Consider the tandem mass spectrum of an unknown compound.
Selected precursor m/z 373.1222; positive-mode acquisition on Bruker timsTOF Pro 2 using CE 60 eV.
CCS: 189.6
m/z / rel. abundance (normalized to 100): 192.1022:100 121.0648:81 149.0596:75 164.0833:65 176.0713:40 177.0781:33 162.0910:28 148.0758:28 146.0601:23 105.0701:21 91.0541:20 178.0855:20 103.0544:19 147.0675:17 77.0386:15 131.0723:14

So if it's [M+H]+, the molecule itself is 373.1222 - 1.0073 = 372.1149 Da.
10 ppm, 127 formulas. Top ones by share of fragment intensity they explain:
C12H20N8O2S2 -0.4 ppm, 100%
C17H14F2N6O2 +0.8 ppm, 100%
C19H20N2O4S +1.5 ppm, 100%
C11H16N8O7 +2.0 ppm, 100%
C19H20N2O4S and C11H16N8O7 explain the fragments about equally well. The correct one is C19H20N2O4S (+1.5 ppm, RDBE 11).
Fragments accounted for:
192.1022 C11H14NO2+, loss of C8H7NO2S
177.0781 C10H11NO2+, loss of C9H10NO2S
176.0713 C10H10NO2+, loss of C9H11NO2S
164.0833 C10H12O2+, loss of C9H9N2O2S
162.0910 C10H12NO+, loss of C9H9NO3S
149.0596 C9H9O2+, loss of C10H12N2O2S
121.0648 C8H9O+, loss of C11H12N2O3S; methoxybenzyl
Product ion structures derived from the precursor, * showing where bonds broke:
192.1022 *N1CCc2cc(OC)c(OC)cc2C1
The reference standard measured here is 3-[(6,7-dimethoxy-1,2,3,4-tetrahydroisoquinolin-2-yl)sulfonyl]-4-methylbenzonitrile, C19H20N2O4S, COc1cc2c(cc1OC)CN(S(=O)(=O)c1cc(C#N)ccc1C)CC2.
